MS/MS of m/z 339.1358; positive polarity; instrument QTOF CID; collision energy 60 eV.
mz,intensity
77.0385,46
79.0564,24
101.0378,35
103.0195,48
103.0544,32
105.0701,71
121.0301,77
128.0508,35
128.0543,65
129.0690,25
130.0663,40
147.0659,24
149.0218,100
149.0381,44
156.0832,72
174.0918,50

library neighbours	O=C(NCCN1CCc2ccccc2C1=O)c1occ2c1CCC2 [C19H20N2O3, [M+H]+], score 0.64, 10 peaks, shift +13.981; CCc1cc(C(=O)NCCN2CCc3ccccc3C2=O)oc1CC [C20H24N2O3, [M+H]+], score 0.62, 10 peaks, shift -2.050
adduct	[M+H]+
neutral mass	338.1300
formula	C16H22N2O4S
diagnostic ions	77.0385 = phenyl
smiles	CCOC(=O)N1CCN(S(=O)(=O)c2ccc3c(c2)CCC3)CC1
